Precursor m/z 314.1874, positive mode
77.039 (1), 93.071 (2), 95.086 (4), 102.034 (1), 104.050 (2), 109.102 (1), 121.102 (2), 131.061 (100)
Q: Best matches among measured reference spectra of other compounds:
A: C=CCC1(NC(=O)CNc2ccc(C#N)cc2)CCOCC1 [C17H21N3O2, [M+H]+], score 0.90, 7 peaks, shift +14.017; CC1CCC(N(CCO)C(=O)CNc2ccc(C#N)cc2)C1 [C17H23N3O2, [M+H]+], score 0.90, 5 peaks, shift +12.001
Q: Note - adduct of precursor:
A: [M+H-H2O]+
Q: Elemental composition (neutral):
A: C18H25N3O3
Q: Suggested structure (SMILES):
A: c1(NCC(=O)NCC(C)(C)C2(O)CCOCC2)ccc(C#N)cc1
Q: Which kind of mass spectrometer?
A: Bruker timsTOF Pro 2
Q: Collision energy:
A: 40 eV
Q: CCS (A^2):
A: 186.8
